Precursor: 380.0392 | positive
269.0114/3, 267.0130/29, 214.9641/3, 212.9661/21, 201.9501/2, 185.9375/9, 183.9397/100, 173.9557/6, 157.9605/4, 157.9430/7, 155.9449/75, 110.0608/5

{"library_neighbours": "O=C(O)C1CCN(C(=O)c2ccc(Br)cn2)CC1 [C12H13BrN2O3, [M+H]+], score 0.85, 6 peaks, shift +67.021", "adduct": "[M+H]+", "formula": "C16H15BrFN3O2", "fragments": "267.0130 C11H12BrN2O+; 183.9397 C6H3BrNO+; 155.9449 C5H3BrN+", "smiles": "O=C(c1ncccc1Br)N1CCCC(Oc2ncccc2F)C1", "instrument": "Bruker timsTOF Pro 2", "collision_energy": "40 eV", "ccs": "169.9"}
